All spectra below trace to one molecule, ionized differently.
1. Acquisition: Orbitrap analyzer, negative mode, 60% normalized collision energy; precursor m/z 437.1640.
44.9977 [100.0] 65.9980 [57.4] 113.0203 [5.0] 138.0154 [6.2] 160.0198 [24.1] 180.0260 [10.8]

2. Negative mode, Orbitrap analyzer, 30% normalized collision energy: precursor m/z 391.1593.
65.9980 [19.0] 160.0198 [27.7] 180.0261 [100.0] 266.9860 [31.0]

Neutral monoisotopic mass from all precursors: 392.1658 from 437.1640 as [M+HCOO]-, 392.1666 from 391.1593 as [M-H]-.
1. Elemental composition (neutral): C19H22F2N4O3
2. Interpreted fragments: from the [M-H]- precursor, 180.0261 C9H4F2NO-, 65.9980 C3NO-
3. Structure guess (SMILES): CC(C)C(=O)N1CCN(C(=O)NCc2cc(-c3ccc(F)cc3F)on2)CC1
